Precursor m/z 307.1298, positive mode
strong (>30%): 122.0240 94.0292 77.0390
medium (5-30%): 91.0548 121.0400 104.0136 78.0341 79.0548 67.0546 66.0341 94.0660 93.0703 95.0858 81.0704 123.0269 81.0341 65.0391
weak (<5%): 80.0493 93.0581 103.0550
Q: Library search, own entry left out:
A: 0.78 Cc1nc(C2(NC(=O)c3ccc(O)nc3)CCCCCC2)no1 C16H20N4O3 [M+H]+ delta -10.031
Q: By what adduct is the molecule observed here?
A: [M+H]+
Q: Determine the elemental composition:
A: C15H18N2O5
Q: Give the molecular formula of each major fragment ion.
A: 122.0240 C6H4NO2+, 94.0292 C5H4NO+, 77.0390 C6H5+
Q: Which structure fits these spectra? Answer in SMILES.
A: O=C(O)c1cccc(C(=O)NC2CCOC3(CCOC3)C2)n1
Q: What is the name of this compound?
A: 6-({2,6-dioxaspiro[4.5]decan-9-yl}carbamoyl)pyridine-2-carboxylic acid
Q: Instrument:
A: Bruker timsTOF Pro 2
Q: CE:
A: 60 eV
Q: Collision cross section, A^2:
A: 177.6
